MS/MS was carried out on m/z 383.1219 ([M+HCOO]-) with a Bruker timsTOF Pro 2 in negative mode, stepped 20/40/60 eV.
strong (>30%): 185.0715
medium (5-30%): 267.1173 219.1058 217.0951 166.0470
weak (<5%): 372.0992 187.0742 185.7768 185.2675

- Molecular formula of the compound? C17H17F3N2O2
- Compound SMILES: C(F)(F)(F)C1(O)CCN(C(=O)c2ccc3nc(C)ccc3c2)CC1
